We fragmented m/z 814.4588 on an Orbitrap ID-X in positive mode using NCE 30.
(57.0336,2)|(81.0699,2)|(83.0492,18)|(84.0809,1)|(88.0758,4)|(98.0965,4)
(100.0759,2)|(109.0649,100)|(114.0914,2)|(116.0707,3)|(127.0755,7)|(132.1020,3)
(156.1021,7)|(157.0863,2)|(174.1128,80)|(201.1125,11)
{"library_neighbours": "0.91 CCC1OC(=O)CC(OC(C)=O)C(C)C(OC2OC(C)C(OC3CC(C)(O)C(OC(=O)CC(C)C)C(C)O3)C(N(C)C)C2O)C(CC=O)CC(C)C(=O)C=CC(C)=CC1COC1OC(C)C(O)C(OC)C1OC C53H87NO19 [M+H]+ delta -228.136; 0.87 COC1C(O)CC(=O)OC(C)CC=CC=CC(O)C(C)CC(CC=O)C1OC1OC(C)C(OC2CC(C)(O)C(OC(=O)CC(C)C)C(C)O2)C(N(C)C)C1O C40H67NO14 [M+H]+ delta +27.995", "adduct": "[M+H]+", "formula": "C41H67NO15", "np_class": "Polyketides / Macrolides", "smiles": "CCC(=O)OC1CC(=O)OC(C)CC=CC=CC(O)C(C)CC(CC=O)C(OC2OC(C)C(OC3CC(C)(O)C(OC(=O)CC)C(C)O3)C(N(C)C)C2O)C1OC", "name": "Midecamycin", "main_genus": "Streptomyces"}
